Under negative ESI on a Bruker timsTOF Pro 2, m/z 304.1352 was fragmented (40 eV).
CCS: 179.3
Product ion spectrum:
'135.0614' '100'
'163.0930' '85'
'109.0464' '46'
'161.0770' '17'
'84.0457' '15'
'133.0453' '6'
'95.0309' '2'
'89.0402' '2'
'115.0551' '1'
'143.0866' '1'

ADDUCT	[M-H]-
NEUTRAL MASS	305.1427
PRECURSOR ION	C17H19FNO3-
FRAGMENTS	163.0930 C11H12F-; 161.0770 C11H10F-; 135.0614 C9H8F-; 133.0453 C9H6F-; 109.0464 C7H6F-; 84.0457 C4H6NO-
FORMULA	C17H20FNO3
RDBE	8
GROUPS	carboxylic acid; amide; benzene ring; piperidine; aryl fluoride
SMILES	C1CC1(C(=O)O)C(=O)N1CCC(Cc2cccc(F)c2)CC1
NAME	1-{4-[(3-fluorophenyl)methyl]piperidine-1-carbonyl}cyclopropane-1-carboxylic acid
